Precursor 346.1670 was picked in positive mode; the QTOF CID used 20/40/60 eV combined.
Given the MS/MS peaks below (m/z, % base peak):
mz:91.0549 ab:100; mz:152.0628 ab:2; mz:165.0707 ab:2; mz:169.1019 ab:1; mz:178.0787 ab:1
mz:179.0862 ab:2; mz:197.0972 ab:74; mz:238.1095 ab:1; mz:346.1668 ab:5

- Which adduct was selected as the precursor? [M+H]+
- Which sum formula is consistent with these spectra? C20H19N5O
- SMILES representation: COc1ccccc1C(Nc1ncnc2c1ncn2C)c1ccccc1
